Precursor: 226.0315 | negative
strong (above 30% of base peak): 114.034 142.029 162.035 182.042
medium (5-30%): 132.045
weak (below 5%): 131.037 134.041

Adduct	[M-H]-
Candidate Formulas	C8H9F4NS (-1.8 ppm), C10H7F2NO3 (-2.7 ppm), C5H13N3O3S2 (-4.7 ppm); 9 CHNOPSFCl formulas within 5 ppm
Formula	C10H7F2NO3
Fragments	182.042 C9H6F2NO-; 142.029 C9H4NO-; 114.034 C8H4N-
Neutral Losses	CO2 (carbon dioxide) to 182.042
Smiles	c12cc(C(=O)O)[nH]c1cccc2OC(F)F
Instrument	Orbitrap ID-X
Collision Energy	NCE 30%
